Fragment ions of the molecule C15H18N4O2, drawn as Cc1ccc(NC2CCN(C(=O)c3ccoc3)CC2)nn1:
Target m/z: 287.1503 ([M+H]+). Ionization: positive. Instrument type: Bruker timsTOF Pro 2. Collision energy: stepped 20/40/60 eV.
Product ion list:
mzs: [95.0131, 110.0717, 122.0724, 178.0864, 287.1508]
intensities: [100, 11, 2, 17, 66]
ion: ["C5H3O2+", "C5H8N3+", "C6H8N3+", "C10H12NO2+", "C15H19N4O2+"]
